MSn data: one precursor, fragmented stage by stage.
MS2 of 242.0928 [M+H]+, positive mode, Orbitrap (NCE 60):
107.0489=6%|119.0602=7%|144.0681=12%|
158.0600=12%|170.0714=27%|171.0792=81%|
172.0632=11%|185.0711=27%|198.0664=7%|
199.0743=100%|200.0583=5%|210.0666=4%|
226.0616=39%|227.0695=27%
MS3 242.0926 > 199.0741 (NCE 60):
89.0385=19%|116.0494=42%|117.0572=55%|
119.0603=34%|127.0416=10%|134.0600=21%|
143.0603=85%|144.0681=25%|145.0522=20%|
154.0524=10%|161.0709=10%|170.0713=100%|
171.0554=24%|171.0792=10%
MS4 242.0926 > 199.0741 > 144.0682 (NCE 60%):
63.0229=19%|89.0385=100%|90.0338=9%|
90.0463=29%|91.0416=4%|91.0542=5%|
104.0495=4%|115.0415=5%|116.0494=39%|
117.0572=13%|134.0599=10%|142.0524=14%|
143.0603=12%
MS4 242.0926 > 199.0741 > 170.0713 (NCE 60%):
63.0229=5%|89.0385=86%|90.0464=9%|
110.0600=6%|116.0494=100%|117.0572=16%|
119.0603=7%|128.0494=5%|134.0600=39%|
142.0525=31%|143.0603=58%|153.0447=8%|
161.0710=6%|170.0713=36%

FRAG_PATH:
C13H12N3O2+ -(C2H3O)-> C11H9N3O+ -(C2HNO)-> C9H8N2+
C13H12N3O2+ -(C2H3O)-> C11H9N3O+ -(CHO)-> C10H8N3+
What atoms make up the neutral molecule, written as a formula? C13H11N3O2
Compound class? Indolines
Inferred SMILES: COc1ccc2c(c1)C(=Cc1cnc[nH]1)C(=O)N2
